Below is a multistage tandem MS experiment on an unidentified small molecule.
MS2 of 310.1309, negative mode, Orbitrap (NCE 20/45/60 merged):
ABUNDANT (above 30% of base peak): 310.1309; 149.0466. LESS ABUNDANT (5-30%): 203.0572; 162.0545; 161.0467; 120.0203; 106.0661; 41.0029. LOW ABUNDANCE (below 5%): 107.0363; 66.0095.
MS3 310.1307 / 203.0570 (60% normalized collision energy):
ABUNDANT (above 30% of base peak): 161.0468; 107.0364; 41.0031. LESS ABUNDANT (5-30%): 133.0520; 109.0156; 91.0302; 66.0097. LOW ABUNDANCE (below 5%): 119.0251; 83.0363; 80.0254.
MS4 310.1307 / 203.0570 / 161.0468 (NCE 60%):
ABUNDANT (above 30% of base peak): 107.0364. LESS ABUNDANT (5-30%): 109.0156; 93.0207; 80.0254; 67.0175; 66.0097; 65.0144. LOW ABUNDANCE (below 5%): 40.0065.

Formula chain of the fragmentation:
C16H16N5O2-, minus C7H9N gives C9H7N4O2-, minus C2H2O gives C7H5N4O-
In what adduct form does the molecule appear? [M-H]-. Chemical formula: C16H17N5O2. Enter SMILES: Cc1ccc(NC(=O)CCc2c(C)nc3nc[nH]n3c2=O)cc1.
